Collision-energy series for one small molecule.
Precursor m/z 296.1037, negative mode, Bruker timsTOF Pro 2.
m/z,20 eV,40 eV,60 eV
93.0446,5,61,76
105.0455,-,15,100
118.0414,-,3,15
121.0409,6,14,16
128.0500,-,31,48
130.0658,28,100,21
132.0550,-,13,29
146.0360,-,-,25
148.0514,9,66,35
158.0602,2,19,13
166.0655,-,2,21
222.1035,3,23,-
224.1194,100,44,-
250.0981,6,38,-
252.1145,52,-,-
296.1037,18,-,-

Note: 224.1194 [C14H14N3-] is the top peak at low CE, replaced by 105.0455 [C6H5N2-] once the energy is high.
Question: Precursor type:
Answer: [M-H]-
Question: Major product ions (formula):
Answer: 252.1145 C15H14N3O-, 250.0981 C15H12N3O-, 224.1194 C14H14N3-, 222.1035 C14H12N3-, 158.0602 C10H8NO-, 148.0514 C7H6N3O-, 146.0360 C7H4N3O-, 132.0550 C7H6N3-
Question: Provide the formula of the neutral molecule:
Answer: C16H15N3O3
Question: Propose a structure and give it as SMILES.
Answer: n1cc(C)ncc1C(=O)N1Cc2ccccc2CC1C(=O)O
